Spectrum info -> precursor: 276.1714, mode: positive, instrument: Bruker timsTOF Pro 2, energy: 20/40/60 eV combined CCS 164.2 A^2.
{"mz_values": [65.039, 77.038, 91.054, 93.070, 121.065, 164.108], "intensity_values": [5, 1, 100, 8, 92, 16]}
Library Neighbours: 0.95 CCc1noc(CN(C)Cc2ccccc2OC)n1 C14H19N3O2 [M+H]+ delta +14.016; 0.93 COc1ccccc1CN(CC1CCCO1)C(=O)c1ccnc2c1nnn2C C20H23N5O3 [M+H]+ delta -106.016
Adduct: [M+H]+
Formula: C15H21N3O2
Precursor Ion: C15H22N3O2+
Fragments: 164.108 C10H14NO+, 121.065 C8H9O+, 93.070 C7H9+, 91.054 C7H7+, 65.039 C5H5+
Smiles: COc1ccccc1CN(C)Cc1nc(C(C)C)no1
